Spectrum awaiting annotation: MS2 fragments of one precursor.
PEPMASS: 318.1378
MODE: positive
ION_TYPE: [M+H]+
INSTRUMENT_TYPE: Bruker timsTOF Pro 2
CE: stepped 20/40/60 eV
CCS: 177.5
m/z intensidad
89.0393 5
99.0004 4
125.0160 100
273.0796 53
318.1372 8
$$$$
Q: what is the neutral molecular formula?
C17H20ClN3O
Please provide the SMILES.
CN(C)CCN(Cc1ccc(Cl)cc1)C(=O)c1ccncc1
